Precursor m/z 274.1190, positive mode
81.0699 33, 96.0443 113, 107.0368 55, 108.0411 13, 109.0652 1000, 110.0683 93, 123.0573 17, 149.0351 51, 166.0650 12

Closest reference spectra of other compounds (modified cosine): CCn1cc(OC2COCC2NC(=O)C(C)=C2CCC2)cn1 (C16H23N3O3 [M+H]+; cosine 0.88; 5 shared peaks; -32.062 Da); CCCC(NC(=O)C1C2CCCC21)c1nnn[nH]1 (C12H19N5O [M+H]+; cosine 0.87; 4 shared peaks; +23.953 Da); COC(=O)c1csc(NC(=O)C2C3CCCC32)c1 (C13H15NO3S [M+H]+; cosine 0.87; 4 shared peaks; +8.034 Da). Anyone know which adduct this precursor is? [M+H]+. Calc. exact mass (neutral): 273.1113. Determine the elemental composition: C14H15N3O3. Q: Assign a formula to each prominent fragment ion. 149.0351 C7H5N2O2+, 109.0652 C7H9O+, 107.0368 C6H5NO+, 81.0699 C6H9+. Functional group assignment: furan. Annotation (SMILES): Cc1oc(C)cc1CNc1nnc(-c2ccoc2C)o1. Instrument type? Bruker timsTOF Pro 2. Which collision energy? 40 eV. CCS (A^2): 164.0.
